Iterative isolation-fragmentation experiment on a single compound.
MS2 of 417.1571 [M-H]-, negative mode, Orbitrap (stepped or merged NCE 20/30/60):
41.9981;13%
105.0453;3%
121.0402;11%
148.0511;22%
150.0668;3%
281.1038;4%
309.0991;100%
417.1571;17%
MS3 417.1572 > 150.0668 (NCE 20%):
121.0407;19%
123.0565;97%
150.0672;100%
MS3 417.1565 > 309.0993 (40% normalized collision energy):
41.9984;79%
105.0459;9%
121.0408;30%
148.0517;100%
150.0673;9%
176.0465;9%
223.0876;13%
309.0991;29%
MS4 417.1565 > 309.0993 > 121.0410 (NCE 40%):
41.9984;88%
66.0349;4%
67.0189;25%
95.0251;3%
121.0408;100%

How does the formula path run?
C23H21N4O4- -(C16H13NO3)-> C7H8N3O-
C23H21N4O4- -(C7H8O)-> C16H13N4O3- -(C10H8N2O2)-> C6H5N2O-
Formula: C23H22N4O4
Smiles: O=C(NCc1ccc(C(=O)N2CCc3c(nc[nH]c3=O)C2)cc1)OCc1ccccc1
